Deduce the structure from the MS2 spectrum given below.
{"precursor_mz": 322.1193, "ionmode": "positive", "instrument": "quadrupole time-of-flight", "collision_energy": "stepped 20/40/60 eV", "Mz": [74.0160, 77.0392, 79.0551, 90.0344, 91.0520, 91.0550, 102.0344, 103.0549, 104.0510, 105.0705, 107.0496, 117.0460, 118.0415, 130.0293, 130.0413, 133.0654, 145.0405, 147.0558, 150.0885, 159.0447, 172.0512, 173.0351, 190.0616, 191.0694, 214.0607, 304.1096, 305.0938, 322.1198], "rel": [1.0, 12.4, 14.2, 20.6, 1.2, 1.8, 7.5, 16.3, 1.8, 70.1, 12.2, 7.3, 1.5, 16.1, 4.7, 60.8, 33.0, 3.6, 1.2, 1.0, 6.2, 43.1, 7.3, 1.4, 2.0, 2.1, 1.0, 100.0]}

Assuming [M+H]+, what neutral mass results? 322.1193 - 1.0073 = 321.1120 Da.
There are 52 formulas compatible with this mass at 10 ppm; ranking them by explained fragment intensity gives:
C11H15N9OS 0.0 ppm, 99%
C15H16FN3O4 -1.4 ppm, 99%
C18H15N3O3 +2.1 ppm, 99%
C13H16ClN7O +4.8 ppm, 99%
Fragment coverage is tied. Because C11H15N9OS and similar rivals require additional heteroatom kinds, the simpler C18H15N3O3 is chosen (+2.1 ppm; RDBE 13).
Fragments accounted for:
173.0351 C9H5N2O2+, loss of C9H11NO
145.0405 C8H5N2O+, loss of C10H11NO2
133.0654 C9H9O+, loss of C9H7N3O2
105.0705 C8H9+, loss of C10H7N3O3
103.0549 C8H7+, loss of C10H9N3O3
Taken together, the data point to c1ccc2c(c1)CC(NC(=O)c1n[nH]c(=O)c3ccccc13)CO2 (C18H15N3O3).
